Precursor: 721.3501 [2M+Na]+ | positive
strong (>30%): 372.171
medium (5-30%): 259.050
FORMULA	C18H24FN3O3
INSTRUMENT	Bruker timsTOF Pro 2
COLLISION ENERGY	40 eV
CCS	257.9
